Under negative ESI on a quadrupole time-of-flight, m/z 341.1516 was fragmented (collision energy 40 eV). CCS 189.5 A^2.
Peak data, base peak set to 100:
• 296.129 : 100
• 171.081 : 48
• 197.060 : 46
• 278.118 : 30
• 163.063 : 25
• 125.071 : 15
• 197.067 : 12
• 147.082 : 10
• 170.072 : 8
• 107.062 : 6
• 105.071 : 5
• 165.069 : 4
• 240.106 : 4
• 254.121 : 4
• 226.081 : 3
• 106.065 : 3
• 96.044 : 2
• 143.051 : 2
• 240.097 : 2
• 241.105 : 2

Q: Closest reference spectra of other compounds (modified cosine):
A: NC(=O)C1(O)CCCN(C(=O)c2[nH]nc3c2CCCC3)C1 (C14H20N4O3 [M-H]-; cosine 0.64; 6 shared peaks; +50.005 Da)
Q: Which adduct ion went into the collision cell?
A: [M-H]-
Q: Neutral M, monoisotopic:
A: 342.1580
Q: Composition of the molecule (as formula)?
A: C19H22N2O4
Q: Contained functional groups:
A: amide; alcohol; benzene ring; piperidine; furan
Q: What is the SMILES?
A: CCc1ccc(-c2ccc(C(=O)N3CCCC(O)(C(N)=O)C3)o2)cc1
